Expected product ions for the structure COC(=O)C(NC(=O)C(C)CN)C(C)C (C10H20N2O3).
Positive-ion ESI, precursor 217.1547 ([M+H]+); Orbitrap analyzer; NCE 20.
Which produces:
72.0807[76] "C4H10N+"
115.0754[3] "C6H11O2+"
128.1070[4] "C7H14NO+"
132.1019[100] "C6H14NO2+"
142.1228[3] "C8H16NO+"
156.1019[3] "C8H14NO2+"
157.1336[17] "C8H17N2O+"
170.1178[3] "C9H16NO2+"
185.1286[4] "C9H17N2O2+"
200.1282[3] "C10H18NO3+"
217.1550[13] "C10H21N2O3+"
